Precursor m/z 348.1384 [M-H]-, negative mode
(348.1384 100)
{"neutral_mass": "349.1460", "candidate_formulas": "C16H25ClFNO4 (+0.2 ppm), C17H23N3O3S (-1.0 ppm), C9H25ClFN7O2S (-1.8 ppm); 32 CHNOPSFCl formulas within 5 ppm", "formula": "C17H23N3O3S", "instrument": "Orbitrap ID-X", "collision_energy": "NCE 20%"}
